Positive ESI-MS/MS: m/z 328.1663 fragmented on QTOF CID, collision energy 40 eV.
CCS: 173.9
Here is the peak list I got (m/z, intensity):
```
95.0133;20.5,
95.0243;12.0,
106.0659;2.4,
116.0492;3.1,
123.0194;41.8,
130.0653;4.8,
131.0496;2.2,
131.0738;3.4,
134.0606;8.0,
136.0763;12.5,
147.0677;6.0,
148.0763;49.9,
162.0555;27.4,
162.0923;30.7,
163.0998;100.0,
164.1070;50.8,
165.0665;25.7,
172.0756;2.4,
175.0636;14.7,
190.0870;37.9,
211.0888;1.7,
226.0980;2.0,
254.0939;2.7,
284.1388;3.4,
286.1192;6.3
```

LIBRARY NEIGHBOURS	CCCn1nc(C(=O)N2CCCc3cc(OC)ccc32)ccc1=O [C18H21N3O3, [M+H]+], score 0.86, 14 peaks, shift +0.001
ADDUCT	[M+H]+
FORMULA	C18H21N3O3
FRAGMENTS	190.0870 C11H12NO2+, 165.0665 C8H9N2O2+, 164.1070 C10H14NO+, 163.0998 C10H13NO+, 162.0923 C10H12NO+, 162.0555 C9H8NO2+, 148.0763 C9H10NO+, 123.0194 C5H3N2O2+
SMILES	CCCn1nc(C(=O)N2CCCc3cccc(OC)c32)ccc1=O
